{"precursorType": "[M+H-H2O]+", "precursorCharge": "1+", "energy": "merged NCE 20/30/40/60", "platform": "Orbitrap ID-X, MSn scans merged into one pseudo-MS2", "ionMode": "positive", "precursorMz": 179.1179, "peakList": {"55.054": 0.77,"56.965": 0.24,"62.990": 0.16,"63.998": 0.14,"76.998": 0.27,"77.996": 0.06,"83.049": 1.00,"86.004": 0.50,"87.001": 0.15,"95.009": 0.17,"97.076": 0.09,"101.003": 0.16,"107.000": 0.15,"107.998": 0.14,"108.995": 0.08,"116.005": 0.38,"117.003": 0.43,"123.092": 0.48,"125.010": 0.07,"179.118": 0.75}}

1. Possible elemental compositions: C10H16N2O2 (+0.1 ppm), C5H17ClN6 (+4.4 ppm)
2. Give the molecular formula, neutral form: C10H16N2O2
3. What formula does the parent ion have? C10H15N2O+
4. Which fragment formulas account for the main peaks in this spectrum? 123.092 C7H11N2+; 97.076 C5H9N2+; 83.049 C5H7O+; 55.054 C4H7+
5. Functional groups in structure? carboxylic acid, pyrazole
6. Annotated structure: Cc1cc(C)n(C(C)C(C)C(=O)O)n1
